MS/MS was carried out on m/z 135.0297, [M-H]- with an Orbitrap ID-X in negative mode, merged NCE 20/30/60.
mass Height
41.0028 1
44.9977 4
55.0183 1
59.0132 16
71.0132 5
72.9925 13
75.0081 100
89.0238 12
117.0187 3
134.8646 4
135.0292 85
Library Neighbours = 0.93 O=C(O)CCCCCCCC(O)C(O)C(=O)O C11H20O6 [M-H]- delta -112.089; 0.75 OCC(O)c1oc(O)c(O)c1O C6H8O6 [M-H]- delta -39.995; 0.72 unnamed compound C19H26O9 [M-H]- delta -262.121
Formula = C4H8O5
Fragments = 117.0187 C4H5O4-, 89.0238 C3H5O3-, 75.0081 C2H3O3-, 72.9925 C2HO3-, 71.0132 C3H3O2-, 59.0132 C2H3O2-, 44.9977 CHO2-
Neutral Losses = H2O (water) to 117.0187, CH2O2 (formic acid (or H2O + CO)) to 89.0238
Class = Organic oxygen compounds > Organooxygen compounds
Name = L-threonic acid
Smiles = O=C(O)C(O)C(O)CO
